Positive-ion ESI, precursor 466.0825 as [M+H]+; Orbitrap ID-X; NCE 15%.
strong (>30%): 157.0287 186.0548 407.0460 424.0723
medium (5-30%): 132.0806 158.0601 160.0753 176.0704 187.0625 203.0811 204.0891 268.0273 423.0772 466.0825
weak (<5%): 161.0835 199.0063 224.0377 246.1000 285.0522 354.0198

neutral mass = 465.0761
formula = C20H20ClN3O6S
rdbe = 12
name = N-(4-{3-[(5-CHLORO-2-METHOXYPHENYL)SULFAMOYL]-4-METHOXYPHENYL}-3-METHYL-1,2-OXAZOL-5-YL)ACETAMIDE
smiles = c1cc(-c2c(C)noc2NC(C)=O)cc(S(=O)(=O)Nc2cc(Cl)ccc2OC)c1OC
